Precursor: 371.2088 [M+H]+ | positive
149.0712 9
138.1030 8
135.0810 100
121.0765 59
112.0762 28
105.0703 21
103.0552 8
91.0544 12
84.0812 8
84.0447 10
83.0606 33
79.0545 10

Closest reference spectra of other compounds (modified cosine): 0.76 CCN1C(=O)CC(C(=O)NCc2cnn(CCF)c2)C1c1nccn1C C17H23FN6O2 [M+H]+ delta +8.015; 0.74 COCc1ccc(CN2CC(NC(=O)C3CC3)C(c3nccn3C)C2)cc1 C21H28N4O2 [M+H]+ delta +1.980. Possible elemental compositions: C12H28ClFN8O2 (+2.0 ppm), C20H26N4O3 (+2.8 ppm), C12H30N6O5S (+4.6 ppm), C15H24F2N8O (-7.0 ppm), C13H31N4O6P (+9.2 ppm); 53 CHNOPSFCl formulas within 10 ppm. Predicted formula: C20H26N4O3. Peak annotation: 135.0810 C9H11O+; 121.0765 C7H9N2+; 83.0606 C4H7N2+. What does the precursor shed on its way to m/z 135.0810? C11H16N4O2. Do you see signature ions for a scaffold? 91.0544 = benzyl/tropylium. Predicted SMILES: c1(C)cc(CNC(=O)C2CC(=O)N(CC)C2c2nccn2C)cc(OC)c1. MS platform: Bruker timsTOF Pro 2. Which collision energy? 60 eV. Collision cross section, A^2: 196.4.
